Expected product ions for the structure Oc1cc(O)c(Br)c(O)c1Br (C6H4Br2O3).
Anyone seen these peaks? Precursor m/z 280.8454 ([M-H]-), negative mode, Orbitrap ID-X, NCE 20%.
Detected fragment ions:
(78.9182) 0.352 Br-
(120.9924) 0.061 C6HO3-
(172.9233) 0.031 C5H2BrO2-
(200.9183) 0.117 C6H2BrO3-
(280.8442) 1.000 C6H3Br2O3-
